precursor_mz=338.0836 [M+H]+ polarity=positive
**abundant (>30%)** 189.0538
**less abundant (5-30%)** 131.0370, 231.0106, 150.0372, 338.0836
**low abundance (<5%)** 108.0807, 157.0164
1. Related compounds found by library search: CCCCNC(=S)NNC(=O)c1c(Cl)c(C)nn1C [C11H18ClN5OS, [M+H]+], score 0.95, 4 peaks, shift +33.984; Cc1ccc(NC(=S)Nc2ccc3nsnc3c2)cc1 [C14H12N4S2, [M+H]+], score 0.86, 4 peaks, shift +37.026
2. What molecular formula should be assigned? C14H16ClN5OS
3. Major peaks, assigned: 231.0106 C7H8ClN4OS+, 189.0538 C6H10ClN4O+, 150.0372 C8H8NS+, 131.0370 C5H8ClN2+, 108.0807 C7H10N+
4. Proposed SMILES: c1(C)ccc(NC(=S)NNC(=O)c2c(Cl)c(C)nn2C)cc1
5. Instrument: Orbitrap ID-X
6. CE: NCE 15%
